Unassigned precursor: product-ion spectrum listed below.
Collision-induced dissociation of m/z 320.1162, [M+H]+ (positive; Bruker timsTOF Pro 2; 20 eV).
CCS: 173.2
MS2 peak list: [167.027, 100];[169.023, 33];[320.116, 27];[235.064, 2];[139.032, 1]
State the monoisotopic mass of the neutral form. 319.1088. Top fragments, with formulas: 167.027 C9H8ClO+. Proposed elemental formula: C16H18ClN3O2. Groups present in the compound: alcohol, secondary amine, benzene ring, pyrazole, aryl chloride. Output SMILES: n1(C2C(O)CC2NCc2cc(Cl)cc3c2OCC3)cccn1.
